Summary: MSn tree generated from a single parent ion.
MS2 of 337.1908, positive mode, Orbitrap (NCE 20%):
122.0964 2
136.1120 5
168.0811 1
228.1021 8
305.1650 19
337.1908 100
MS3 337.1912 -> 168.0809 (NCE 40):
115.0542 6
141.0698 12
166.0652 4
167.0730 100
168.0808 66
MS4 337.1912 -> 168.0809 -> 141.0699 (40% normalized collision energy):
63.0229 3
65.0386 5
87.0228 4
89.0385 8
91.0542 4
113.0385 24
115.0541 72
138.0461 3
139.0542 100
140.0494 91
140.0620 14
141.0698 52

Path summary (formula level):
C21H25N2O2+ -(C9H15NO2)-> C12H10N+ -(CHN)-> C11H9+
Adduct: [M+H]+
Formula: C21H24N2O2
Name: Tabersonine
Smiles: CCC12C=CCN3CCC4(C(=C(C(=O)OC)C1)Nc1ccccc14)C32
Main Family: Apocynaceae
